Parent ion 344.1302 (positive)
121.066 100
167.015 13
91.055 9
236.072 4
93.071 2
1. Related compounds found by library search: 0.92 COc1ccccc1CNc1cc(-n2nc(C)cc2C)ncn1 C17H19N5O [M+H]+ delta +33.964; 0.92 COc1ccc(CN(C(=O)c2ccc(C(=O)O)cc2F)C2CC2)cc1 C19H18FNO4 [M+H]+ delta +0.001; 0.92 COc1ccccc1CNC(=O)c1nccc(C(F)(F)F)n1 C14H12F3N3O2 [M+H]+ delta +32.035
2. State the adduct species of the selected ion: [M+H]+
3. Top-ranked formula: C19H18FNO4
4. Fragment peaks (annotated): 236.072 C12H11FNO3+, 167.015 C8H4FO3+
5. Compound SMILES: c1(OC)ccccc1CN(C(=O)c1ccc(C(=O)O)cc1F)C1CC1
6. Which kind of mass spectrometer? Bruker timsTOF Pro 2
7. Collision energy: 20 eV
8. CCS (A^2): 254.1
